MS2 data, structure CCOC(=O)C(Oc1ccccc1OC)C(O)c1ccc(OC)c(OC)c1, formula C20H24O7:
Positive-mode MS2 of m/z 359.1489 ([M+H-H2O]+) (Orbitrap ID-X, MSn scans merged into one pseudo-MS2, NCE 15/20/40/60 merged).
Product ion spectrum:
mz	rel_int
313.1072	916
285.1123	252
270.0887	999
255.0650	729
227.0702	245
221.0808	264
212.0467	180
193.0495	201
177.0909	413
175.0390	244
149.0595	698
134.0360	214
123.0438	195
121.0646	928
121.0282	368
107.0489	415
95.0488	197
91.0541	616
78.0463	430
65.0384	346
